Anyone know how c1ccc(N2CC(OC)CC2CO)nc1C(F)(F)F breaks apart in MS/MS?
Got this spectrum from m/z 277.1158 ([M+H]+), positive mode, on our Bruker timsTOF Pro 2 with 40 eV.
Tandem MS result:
mz <- c(146.022, 157.077, 169.058, 175.048, 181.058, 187.048, 187.067, 189.064, 201.064, 207.073, 227.080, 259.106)
intensity <- c(52, 24, 15, 26, 30, 89, 36, 20, 49, 75, 100, 16)
label <- c("C6H3F3N+", NA, NA, "C7H6F3N2+", NA, "C8H6F3N2+", "C8H9F2N2O+", "C8H8F3N2+", "C9H8F3N2+", "C8H10F3N2O+", "C11H10F3N2+", "C12H14F3N2O+")
